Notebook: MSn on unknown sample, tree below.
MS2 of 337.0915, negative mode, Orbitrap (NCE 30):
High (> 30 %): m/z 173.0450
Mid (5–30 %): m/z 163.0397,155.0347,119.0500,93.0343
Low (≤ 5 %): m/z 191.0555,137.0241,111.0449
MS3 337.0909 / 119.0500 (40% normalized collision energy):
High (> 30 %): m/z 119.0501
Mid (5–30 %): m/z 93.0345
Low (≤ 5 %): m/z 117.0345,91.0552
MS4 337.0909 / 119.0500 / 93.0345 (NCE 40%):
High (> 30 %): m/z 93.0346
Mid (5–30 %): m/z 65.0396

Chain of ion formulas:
C16H17O8-, minus C8H10O7 gives C8H7O-, minus C2H2 gives C6H5O-
What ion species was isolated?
[M-H]-
State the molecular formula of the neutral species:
C16H18O8
Identify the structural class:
Alcohols and polyols
Structure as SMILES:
O=C(C=Cc1ccc(O)cc1)OC1C(O)CC(O)(C(=O)O)CC1O
Structure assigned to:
4-p-Coumaroylquinic acid
Which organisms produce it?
Malus pumila, Malus domestica and others
